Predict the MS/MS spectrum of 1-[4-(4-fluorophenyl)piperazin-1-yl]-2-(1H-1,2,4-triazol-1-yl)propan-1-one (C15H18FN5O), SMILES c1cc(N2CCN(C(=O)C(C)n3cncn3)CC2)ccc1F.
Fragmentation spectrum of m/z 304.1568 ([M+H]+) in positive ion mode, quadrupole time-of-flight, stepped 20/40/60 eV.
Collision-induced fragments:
70.0403:3
84.0811:9
95.0295:10
109.0452:4
122.0404:31
124.0561:16
136.0558:4
138.0715:10
150.0718:32
178.0903:23
179.0983:82
181.1131:6
207.1296:15
235.1247:34
304.1574:100
